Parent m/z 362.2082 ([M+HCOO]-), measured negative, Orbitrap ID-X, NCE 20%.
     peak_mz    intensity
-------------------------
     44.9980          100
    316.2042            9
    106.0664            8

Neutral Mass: 317.2103
Formula: C18H27N3O2
Neutral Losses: CH2O2 (formic acid from the adduct) to 316.2042
Smiles: Cc1cccc(NC(=O)NC2CCN(CC3CCOC3)CC2)c1
